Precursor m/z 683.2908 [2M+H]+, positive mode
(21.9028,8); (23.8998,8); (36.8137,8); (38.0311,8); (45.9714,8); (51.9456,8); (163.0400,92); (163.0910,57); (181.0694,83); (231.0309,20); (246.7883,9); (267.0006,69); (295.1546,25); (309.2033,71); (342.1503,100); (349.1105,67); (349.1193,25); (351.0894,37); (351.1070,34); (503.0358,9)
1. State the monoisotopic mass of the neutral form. 341.1427
2. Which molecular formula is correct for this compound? C20H20FNO3
3. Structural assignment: O=C(O)Cc1cccc(C(=O)NC2(Cc3cccc(F)c3)CCC2)c1
4. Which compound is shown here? 2-[3-({1-[(3-fluorophenyl)methyl]cyclobutyl}carbamoyl)phenyl]acetic acid
5. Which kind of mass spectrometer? Bruker timsTOF Pro 2
6. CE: 20/40/60 eV combined
7. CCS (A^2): 244.0
